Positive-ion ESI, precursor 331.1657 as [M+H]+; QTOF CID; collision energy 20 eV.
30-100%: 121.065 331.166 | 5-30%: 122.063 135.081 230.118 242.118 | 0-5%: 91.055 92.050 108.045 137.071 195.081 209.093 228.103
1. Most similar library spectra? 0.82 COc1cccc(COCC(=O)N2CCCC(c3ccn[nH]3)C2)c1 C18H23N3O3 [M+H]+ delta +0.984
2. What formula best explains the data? C18H22N2O4
3. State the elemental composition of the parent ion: C18H23N2O4+
4. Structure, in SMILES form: COc1cccc(COC(C)C(=O)NCc2cccnc2OC)c1
